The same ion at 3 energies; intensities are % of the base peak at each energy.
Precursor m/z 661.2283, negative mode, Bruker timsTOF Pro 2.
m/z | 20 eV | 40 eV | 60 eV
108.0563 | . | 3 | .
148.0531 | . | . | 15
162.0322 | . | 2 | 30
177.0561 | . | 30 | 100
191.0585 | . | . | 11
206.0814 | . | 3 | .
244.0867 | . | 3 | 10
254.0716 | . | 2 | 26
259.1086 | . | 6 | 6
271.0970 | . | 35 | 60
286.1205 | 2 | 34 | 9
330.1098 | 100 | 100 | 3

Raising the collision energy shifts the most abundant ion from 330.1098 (C16H16N3O5-) to 177.0561 (C10H9O3-).
Adduct: [2M-H]-
Fragments: 330.1098 C16H16N3O5-, 286.1205 C15H16N3O3-, 177.0561 C10H9O3-, 162.0322 C7H4N3O2-, 148.0531 C7H6N3O-
Formula: C16H17N3O5
Smiles: COc1ccc2c(c1)CC(C(=O)Nc1cnn(CC(=O)O)c1)CO2
